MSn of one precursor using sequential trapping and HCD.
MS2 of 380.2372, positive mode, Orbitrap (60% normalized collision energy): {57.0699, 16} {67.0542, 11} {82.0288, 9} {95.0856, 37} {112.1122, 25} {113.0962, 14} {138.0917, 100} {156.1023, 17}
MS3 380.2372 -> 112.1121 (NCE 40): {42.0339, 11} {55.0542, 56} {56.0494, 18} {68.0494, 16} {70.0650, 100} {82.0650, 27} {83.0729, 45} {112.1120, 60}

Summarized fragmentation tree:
C20H34N3O2S+ -(C13H20N2O2S)-> C7H14N+
Q: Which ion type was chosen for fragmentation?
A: [M+H]+
Q: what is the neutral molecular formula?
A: C20H33N3O2S
Q: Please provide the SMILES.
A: C(CNC(=O)N1CCC(O)C(C)(C)C1)(c1cccs1)N1CCC(C)CC1
